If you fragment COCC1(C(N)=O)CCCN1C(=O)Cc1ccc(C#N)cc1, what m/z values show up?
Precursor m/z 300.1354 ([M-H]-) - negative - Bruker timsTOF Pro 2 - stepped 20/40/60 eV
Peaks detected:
116.051:100 142.030:25 183.078:17 157.098:13 114.035:4
